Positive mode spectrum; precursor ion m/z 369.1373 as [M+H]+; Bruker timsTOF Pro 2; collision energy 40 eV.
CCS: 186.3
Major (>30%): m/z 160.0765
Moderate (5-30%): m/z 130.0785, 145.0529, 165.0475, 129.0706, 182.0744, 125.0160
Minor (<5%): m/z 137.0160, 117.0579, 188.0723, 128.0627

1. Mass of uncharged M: 368.1292
2. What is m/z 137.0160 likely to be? C8H6Cl+
3. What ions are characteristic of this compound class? 125.0160 = chlorobenzyl
4. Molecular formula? C21H21ClN2O2
5. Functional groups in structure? amide; methoxy; benzene ring; indole; aryl chloride
6. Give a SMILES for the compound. COc1ccc2[nH]cc(CC(=O)NCC3(c4cccc(Cl)c4)CC3)c2c1
